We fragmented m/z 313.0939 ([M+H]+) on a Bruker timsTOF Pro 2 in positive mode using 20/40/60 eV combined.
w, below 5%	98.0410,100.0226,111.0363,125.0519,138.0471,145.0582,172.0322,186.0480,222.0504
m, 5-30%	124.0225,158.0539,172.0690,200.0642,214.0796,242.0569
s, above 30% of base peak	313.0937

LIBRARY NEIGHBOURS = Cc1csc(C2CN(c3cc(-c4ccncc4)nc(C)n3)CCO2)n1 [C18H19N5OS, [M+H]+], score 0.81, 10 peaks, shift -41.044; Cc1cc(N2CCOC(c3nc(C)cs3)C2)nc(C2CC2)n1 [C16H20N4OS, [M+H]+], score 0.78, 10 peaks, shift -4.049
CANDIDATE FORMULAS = C12H21FO4S2 (+0.3 ppm), C13H14F2N4OS (+3.2 ppm), C14H23Cl2FS (-4.9 ppm); 56 CHNOPSFCl formulas within 10 ppm
FORMULA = C13H14F2N4OS
FRAGMENTS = 214.0796 C9H10F2N3O+; 172.0690 C7H8F2N3+; 158.0539 C6H6F2N3+
SMILES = Cc1csc(C2CN(c3cc(C(F)F)ncn3)CCO2)n1
